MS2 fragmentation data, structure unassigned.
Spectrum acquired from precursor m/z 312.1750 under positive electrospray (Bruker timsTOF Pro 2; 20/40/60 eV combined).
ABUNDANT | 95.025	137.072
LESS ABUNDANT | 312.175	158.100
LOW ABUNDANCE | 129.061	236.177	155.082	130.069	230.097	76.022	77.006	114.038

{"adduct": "[M+H]+", "neutral_mass": "311.1667", "precursor_ion": "C15H26N3O2S+", "fragments": "236.177 C13H22N3O+, 158.100 C8H16NS+, 137.072 C7H9N2O+, 129.061 C6H11NS+, 95.025 C4H3N2O+", "formula": "C15H25N3O2S", "rdbe": "5", "groups": "amide, pyrazole", "smiles": "CCC1(CC)CN(C(=O)c2cnn(C(C)C)c2)CCS1=O", "name": "2,2-diethyl-4-[1-(propan-2-yl)-1H-pyrazole-4-carbonyl]-1lambda4-thiomorpholin-1-one"}
